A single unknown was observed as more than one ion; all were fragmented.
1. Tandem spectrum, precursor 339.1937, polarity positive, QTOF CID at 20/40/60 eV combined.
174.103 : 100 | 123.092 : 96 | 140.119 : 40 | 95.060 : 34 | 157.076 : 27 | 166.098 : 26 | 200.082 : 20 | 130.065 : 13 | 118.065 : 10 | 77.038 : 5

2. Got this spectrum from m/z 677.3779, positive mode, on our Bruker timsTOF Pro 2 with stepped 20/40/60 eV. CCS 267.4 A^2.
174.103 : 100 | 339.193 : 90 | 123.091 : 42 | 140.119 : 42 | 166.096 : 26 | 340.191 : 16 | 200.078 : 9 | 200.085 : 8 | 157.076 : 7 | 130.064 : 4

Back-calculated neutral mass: 338.1864 from 339.1937 as [M+H]+, 338.1853 from 677.3779 as [2M+H]+.
Formula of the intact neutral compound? C18H22N6O. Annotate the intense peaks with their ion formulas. from the [M+H]+ precursor, 174.103 C10H12N3+, 157.076 C10H9N2+, 140.119 C7H14N3+, 123.092 C7H11N2+, 95.060 C5H7N2+. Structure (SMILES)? Cc1cc(CC(C)NC(=O)Nc2cnn(-c3ccccc3)c2C)n[nH]1. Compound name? 1-(5-methyl-1-phenyl-1H-pyrazol-4-yl)-3-[1-(5-methyl-1H-pyrazol-3-yl)propan-2-yl]urea.
